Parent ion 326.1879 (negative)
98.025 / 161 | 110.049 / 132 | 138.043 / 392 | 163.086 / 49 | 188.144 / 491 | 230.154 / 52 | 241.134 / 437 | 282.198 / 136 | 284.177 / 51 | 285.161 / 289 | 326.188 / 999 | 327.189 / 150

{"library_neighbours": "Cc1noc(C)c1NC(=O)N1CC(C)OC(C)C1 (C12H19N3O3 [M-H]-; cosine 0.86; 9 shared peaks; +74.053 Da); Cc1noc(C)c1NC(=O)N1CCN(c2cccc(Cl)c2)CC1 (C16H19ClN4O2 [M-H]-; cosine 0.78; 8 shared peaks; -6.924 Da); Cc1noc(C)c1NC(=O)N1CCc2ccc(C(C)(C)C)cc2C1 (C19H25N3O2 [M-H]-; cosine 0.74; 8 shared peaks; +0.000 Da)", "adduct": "[M-H]-", "neutral_mass": "327.1947", "candidate_formulas": "C19H25N3O2 (+1.5 ppm), C9H26FN9OS (-4.1 ppm), C11H30ClN7S (-6.2 ppm), C14H31FNO4P (-7.0 ppm); 27 CHNOPSFCl formulas within 10 ppm", "formula": "C19H25N3O2", "neutral_losses": "C2H3N (acetonitrile) to 285.161", "groups": "urea, benzene ring", "smiles": "Cc1noc(C)c1NC(=O)N1CCCC(C)(c2ccccc2)CC1", "instrument": "Bruker timsTOF Pro 2", "collision_energy": "stepped 20/40/60 eV", "ccs": "183.8"}
